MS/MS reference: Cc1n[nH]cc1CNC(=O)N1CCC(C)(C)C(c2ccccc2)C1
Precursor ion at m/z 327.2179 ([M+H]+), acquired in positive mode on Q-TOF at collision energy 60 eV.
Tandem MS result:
m/z	intensity %	annotation
77.0393	3	C6H5+
83.0611	48	C4H7N2+
91.0550	100	C7H7+
95.0611	42	C5H7N2+
96.0813	3	C6H10N+
98.0972	10	C6H12N+
103.0547	4	C8H7+
105.0707	17	C8H9+
115.0546	7	C9H7+
117.0579	6	C8H7N+
117.0707	8	C9H9+
128.0498	5	C9H6N+
130.0656	8	C9H8N+
131.0859	4	C10H11+
132.0813	7	C9H10N+
145.1019	4	C11H13+
146.0607	5	C9H8NO+
183.1040	4	C13H13N+
198.1284	8	C14H16N+
216.1387	9	C14H18NO+
